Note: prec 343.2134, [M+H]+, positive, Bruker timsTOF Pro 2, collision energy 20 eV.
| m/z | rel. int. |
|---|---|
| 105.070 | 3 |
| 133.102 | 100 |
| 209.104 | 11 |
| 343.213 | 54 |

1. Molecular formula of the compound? C19H26N4O2
2. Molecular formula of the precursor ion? C19H27N4O2+
3. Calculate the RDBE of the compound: 9
4. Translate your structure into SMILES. Cc1n[nH]c(C(=O)N2CCN(Cc3ccc(C(C)C)cc3)CC2)c1O
